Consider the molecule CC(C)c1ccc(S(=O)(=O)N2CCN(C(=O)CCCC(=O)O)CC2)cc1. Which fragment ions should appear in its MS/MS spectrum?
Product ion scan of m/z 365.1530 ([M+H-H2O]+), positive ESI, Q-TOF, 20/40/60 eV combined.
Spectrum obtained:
strong (>30%): 337.1590 [C17H25N2O3S+] 365.1534 [C18H25N2O4S+]
medium (5-30%): 85.0761 [C4H9N2+] 99.0682 [C5H9NO+] 100.0757 [C5H10NO+] 119.0860 [C9H11+] 127.0994 [C7H13NO+] 269.1297
weak (<5%): 86.0600 [C4H8NO+] 91.0547 [C7H7+] 112.0759 [C6H10NO+] 154.1118 [C8H14N2O+]
